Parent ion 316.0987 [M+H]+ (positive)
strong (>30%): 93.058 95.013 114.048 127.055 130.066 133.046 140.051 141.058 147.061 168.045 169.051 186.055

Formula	C17H14FNO4
Smiles	O=C(O)C1(C(=O)Nc2ccc(Oc3cccc(F)c3)cc2)CC1
Instrument	Bruker timsTOF Pro 2
Collision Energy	60 eV
Ccs	178.6
